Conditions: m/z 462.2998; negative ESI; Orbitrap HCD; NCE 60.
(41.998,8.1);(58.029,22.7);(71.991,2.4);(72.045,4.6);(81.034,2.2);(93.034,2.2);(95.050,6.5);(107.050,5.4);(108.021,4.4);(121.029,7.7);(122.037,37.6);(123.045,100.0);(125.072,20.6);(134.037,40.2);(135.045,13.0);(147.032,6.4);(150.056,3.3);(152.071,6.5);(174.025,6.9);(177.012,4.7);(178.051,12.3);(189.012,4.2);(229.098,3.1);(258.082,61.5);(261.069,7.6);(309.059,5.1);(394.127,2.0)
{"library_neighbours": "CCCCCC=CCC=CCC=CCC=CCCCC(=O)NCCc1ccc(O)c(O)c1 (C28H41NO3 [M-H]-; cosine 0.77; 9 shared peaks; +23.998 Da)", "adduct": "[M-H]-", "neutral_mass": "463.3086", "candidate_formulas": "C26H37N7O (+2.4 ppm), C30H41NO3 (-3.4 ppm), C17H40F3N7O4 (-5.0 ppm); 28 CHNOPSFCl formulas within 5 ppm", "formula": "C30H41NO3", "fragments": "178.051 C9H8NO3-; 135.045 C8H7O2-; 134.037 C8H6O2-; 123.045 C7H7O2-; 122.037 C7H6O2-; 121.029 C7H5O2-; 58.029 C2H4NO-; 41.998 CNO-", "diagnostic_ions": "41.998 = cyanate", "name": "dopamine-C22:6", "smiles": "CCC=CCC=CCC=CCC=CCC=CCC=CCCC(=O)NCCc1ccc(O)c(O)c1"}
